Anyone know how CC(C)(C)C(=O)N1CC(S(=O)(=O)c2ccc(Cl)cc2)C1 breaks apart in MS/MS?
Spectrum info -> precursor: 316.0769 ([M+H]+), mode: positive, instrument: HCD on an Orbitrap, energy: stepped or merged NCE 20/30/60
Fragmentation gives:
strong (>30%): 57.0696 [C4H9+]
medium (5-30%): 56.0492 [C3H6N+] 158.9664 [C6H4ClOS+] 232.0192 [C9H11ClNO2S+] 316.0763 [C14H19ClNO3S+]
weak (<5%): 41.0384 [C3H5+]
